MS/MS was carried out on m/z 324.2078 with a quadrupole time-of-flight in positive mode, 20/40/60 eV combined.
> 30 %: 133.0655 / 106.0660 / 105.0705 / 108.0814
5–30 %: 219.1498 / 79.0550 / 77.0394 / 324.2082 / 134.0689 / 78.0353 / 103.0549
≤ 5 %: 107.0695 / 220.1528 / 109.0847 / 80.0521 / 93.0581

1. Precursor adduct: [M+H]+
2. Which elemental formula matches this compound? C20H25N3O
3. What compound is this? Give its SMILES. C1CN(C(C)c2cccnc2)CCN1C(=O)c1ccc(C)c(C)c1
